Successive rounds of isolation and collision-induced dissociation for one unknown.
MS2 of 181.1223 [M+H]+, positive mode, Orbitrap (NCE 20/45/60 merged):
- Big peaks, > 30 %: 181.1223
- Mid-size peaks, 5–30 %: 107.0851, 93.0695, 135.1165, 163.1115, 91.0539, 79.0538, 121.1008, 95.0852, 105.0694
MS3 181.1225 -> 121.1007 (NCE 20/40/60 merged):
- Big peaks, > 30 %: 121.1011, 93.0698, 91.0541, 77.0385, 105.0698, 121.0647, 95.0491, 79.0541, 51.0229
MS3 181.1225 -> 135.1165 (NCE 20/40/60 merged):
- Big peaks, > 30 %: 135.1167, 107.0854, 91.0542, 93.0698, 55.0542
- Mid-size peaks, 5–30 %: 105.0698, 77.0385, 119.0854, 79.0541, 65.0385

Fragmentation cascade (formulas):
C11H17O2+ -(C2H4O2)-> C9H13+
C11H17O2+ -(CH2O2)-> C10H15+
Formula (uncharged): C11H16O2
Classify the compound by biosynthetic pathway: Terpenoids / Apocarotenoids
What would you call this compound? Dihydroactinidiolide
Best-matching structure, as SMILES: C1CCC2(C)OC(=O)C=C2C1(C)C
